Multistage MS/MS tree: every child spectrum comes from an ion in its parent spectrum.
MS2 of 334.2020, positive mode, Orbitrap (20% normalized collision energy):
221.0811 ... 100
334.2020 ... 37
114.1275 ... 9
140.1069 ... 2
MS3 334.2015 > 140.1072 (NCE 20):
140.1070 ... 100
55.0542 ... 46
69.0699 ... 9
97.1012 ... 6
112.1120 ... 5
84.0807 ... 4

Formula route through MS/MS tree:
C19H28NO4+ -(C11H14O3)-> C8H14NO+
- Ion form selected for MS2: [M+H]+
- Deduce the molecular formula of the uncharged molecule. C19H27NO4
- SMILES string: COc1cc(C=CC(=O)N2CCCCCCC2)cc(OC)c1OC
- Compound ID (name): Cinoctramide
